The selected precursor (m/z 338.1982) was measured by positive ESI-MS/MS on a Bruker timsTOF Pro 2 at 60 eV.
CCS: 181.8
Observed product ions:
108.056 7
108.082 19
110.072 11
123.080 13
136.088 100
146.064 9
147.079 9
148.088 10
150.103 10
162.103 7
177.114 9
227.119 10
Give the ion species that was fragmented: [M+H]+. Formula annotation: C19H23N5O. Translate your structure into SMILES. N#Cc1cccc(OCCN2CCC(c3n[nH]c(C4CC4)n3)CC2)c1.
